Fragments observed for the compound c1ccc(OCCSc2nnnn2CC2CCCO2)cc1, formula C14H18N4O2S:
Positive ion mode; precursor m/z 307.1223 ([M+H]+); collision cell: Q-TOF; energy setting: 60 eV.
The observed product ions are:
71.050, int 88 C4H7O+ / 77.039, int 1000 C6H5+ / 91.055, int 367 C7H7+ / 93.071, int 77 C7H9+ / 97.011, int 261 / 103.055, int 170 C8H7+ / 121.066, int 57 C8H9O+ / 125.007, int 85
